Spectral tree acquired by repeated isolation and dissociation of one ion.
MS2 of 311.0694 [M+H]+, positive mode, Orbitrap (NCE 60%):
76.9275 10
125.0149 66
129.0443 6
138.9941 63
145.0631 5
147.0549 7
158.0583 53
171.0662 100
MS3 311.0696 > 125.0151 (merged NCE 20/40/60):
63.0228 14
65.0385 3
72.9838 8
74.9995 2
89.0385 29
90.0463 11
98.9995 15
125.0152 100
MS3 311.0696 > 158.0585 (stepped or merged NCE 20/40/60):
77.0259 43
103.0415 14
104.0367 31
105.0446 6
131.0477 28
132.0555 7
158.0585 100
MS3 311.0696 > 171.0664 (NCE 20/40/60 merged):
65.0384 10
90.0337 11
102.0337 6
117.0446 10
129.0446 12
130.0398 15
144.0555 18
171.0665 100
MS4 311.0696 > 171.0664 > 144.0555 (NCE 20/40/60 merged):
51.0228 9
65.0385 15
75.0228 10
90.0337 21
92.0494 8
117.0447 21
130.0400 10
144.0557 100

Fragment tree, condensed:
C16H12ClN4O+ -(C9H6N4O)-> C7H6Cl+
C16H12ClN4O+ -(C8H6ClO)-> C8H6N4+
C16H12ClN4O+ -(C7H5ClO)-> C9H7N4+ -(CHN)-> C8H6N3+
Provide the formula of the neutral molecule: C16H11ClN4O
In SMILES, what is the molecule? O=C(Cn1c2ccccc2n2ncnc12)c1ccc(Cl)cc1
Putative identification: 1-(4-chlorophenyl)-2-(4H-[1,2,4]triazolo[1,5-a]benzimidazol-4-yl)ethanone
